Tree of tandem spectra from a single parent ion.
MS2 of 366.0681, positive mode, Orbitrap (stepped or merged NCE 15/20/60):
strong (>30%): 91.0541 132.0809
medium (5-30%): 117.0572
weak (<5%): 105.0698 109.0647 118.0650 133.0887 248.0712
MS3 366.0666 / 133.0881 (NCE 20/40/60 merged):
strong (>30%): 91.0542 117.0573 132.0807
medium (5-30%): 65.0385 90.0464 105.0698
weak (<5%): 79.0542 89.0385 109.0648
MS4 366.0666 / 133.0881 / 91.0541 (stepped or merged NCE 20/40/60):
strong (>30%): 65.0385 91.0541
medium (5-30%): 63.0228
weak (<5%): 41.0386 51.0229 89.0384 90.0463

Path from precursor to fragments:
C16H17ClN3O3S+, minus C7H6ClN2O3S gives C9H11N+, minus C2H4N gives C7H7+
adduct	[M+H]+
formula	C16H16ClN3O3S
class	Benzenoids > Benzene and substituted derivatives > Benzenesulfonamides
name	Indapamide
smiles	CC1Cc2ccccc2N1NC(=O)c1ccc(Cl)c(S(N)(=O)=O)c1
